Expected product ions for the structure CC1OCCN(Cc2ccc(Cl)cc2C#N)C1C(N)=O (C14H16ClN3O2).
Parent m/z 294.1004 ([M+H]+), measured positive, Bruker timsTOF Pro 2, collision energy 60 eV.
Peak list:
Peak m/z	Relative intensity
150.0109	1.00
123.0000	0.49
115.0416	0.10
114.0341	0.20
84.0445	0.04
Collision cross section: 164.6
